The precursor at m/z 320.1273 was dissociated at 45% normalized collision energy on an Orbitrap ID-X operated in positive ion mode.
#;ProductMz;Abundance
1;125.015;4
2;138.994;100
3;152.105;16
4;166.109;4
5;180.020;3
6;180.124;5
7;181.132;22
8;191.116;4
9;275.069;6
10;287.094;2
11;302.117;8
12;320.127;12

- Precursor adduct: [M+H]+
- Formula: C15H18ClN5O
- Fragment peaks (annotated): 181.132 C8H15N5+, 152.105 C7H12N4+, 138.994 C7H4ClO+
- Class-specific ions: 125.015 = chlorobenzyl
- Detected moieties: amide; benzene ring; pyrimidine; aryl chloride
- SMILES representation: CN(C)c1ncc(NC(=O)c2ccccc2Cl)c(N(C)C)n1
